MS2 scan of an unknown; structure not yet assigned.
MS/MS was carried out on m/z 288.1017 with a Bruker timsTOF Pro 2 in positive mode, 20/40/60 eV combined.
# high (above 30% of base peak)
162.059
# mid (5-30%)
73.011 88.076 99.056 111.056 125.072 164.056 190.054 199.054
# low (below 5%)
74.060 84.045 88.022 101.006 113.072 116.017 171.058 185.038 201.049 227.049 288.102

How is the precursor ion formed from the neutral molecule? [M+H]+
What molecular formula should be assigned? C11H17N3O4S
Compound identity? 2-({[methoxy(methyl)carbamoyl]methyl}sulfanyl)-N-(5-methyl-1,2-oxazol-3-yl)propanamide
Resolved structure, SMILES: CON(C)C(=O)CSC(C)C(=O)Nc1cc(C)on1
